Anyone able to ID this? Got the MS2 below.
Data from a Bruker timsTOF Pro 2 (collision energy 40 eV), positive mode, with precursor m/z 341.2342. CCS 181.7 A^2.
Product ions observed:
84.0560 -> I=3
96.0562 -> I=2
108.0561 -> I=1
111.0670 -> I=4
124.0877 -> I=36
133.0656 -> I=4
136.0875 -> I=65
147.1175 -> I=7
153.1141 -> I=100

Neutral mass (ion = [M+H]+): 341.2342 - 1.0073 = 340.2269 Da.
Mass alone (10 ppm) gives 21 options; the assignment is C20H28N4O, error +1.8 ppm, RDBE 9.
Interpretation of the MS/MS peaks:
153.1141 C7H13N4+, loss of C13H16O
147.1175 C11H15+, loss of C9H14N4O
136.0875 C7H10N3+, loss of C13H19NO
124.0877 C6H10N3+, loss of C14H19NO
111.0670 C4H7N4+, loss of C16H22O
Conclusion: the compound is CC(C)(C)c1ccc(CCC(=O)NCCc2nncn2C2CC2)cc1, formula C20H28N4O.
